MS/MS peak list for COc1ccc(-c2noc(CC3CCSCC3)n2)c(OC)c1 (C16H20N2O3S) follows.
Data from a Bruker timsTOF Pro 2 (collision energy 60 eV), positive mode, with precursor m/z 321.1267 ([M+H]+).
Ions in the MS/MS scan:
'79.0554' '8' <C6H7+>; '81.0707' '17' <C6H9+>; '92.0499' '6'; '95.0498' '9' <C6H7O+>;
'99.0269' '100' <C5H7S+>; '115.0582' '100' <C6H11S+>; '124.0522' '7' <C7H8O2+>; '149.0353' '21'
